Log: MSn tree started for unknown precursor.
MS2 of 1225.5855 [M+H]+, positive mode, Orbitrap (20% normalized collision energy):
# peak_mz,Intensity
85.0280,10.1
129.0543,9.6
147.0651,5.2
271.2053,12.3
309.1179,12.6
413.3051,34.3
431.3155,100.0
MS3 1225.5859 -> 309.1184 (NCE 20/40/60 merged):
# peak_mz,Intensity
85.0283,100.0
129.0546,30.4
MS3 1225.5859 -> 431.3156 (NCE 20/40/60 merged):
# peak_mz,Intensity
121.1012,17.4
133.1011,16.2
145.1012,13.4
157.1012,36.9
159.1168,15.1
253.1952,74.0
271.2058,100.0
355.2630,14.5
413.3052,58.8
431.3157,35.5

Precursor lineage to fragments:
C57H93O28+ -(C45H72O19)-> C12H21O9+
1. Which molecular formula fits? C57H92O28
2. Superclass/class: Lipids and lipid-like molecules > Steroids and steroid derivatives > Steroidal glycosides
3. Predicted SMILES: C12CC3OC4(CCC(C)(COC5OC(CO)C(O)C(O)C5O)O4)C(C)C3C1(C)CCC1C2CC=C2CC(OC3OC(CO)C(OC4OC(C)C(O)C(O)C4O)C(O)C3OC3OC(CO)C(O)C(OC4OC(CO)C(O)C(O)C4O)C3O)CCC21C
